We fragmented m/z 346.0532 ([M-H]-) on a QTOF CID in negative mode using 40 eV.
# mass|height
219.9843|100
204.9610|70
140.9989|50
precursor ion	C14H17ClNO5S-
formula	C14H18ClNO5S
groups	carboxylic acid, methoxy, sulfonamide, benzene ring, aryl chloride
smiles	COc1ccc(S(=O)(=O)NCC2(C(=O)O)CCCC2)cc1Cl
name	1-[(3-chloro-4-methoxybenzenesulfonamido)methyl]cyclopentane-1-carboxylic acid
